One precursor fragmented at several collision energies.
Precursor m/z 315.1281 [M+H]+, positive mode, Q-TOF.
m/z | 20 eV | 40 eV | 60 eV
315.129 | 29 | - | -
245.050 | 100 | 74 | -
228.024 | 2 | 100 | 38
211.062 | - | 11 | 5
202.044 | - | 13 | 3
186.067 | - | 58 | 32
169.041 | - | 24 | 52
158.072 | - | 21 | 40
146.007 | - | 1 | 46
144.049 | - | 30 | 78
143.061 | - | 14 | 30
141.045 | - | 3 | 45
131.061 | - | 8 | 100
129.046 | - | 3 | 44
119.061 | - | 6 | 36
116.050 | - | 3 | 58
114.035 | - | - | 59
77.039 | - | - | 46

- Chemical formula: C16H18N4OS
- Give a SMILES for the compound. CC(C)C(C)Sc1nc2c(cnn2-c2ccccc2)c(=O)[nH]1
